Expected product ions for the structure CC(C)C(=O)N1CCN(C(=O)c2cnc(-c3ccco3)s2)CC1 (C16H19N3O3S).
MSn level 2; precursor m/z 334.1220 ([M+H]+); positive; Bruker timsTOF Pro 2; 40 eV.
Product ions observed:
113.072 3 C5H9N2O+
124.022 2 C6H6NS+
140.107 3 C8H14NO+
150.002 44 C7H4NOS+
152.018 3 C7H6NOS+
177.996 100 C8H4NO2S+
179.993 5
221.038 3 C10H9N2O2S+
264.081 12 C12H14N3O2S+
Collision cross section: 177.1
